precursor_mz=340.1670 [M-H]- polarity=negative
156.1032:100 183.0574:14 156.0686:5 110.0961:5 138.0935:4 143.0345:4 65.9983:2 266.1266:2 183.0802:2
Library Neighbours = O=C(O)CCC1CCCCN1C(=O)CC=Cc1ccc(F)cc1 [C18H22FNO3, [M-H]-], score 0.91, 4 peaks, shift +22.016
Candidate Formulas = C19H23N3O3 (+1.0 ppm), C9H21F6N7 (-5.8 ppm), C17H22F3N3O (+8.1 ppm), C16H33Cl2NS (+9.4 ppm), C11H24FN5O6 (+9.4 ppm); 42 CHNOPSFCl formulas within 10 ppm
Formula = C19H23N3O3
Groups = carboxylic acid, amide, benzene ring, piperidine, pyrazole
Smiles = O=C(O)CCC1CCCN(C(=O)Cc2ccc(-n3cccn3)cc2)C1
Instrument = Bruker timsTOF Pro 2
Collision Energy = 60 eV
Ccs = 181.0
